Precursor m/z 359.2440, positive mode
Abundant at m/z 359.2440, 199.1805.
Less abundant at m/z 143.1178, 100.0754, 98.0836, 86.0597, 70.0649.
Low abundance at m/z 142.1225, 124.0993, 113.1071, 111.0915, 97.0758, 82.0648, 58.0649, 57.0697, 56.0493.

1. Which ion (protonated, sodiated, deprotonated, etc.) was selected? [M+H]+
2. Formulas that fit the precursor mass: C20H30N4O2 (-0.4 ppm), C11H32FN8O2P (-0.7 ppm), C12H32ClFN8O (-1.2 ppm), C15H31ClN8 (+2.0 ppm); 13 CHNOPSFCl formulas within 5 ppm
3. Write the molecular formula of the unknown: C20H30N4O2
4. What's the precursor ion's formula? C20H31N4O2+
5. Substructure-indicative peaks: 57.0697 = butyl cation
6. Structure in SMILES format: Cc1ccc(-c2noc(CN3CCN(CC(O)C(C)(C)C)CC3)n2)cc1
7. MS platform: Orbitrap ID-X
8. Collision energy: NCE 20/30/60 merged
